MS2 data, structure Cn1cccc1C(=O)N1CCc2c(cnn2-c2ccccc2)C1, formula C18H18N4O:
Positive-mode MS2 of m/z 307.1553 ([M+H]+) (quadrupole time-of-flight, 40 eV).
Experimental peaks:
intense (above 30% of base peak):
183.0926 [C12H11N2+], 182.0846 [C12H10N2+], 108.0451 [C6H6NO+]
moderate (5-30%):
171.0921 [C11H11N2+], 168.0701 [C11H8N2+], 166.0663 [C12H8N+], 144.0814
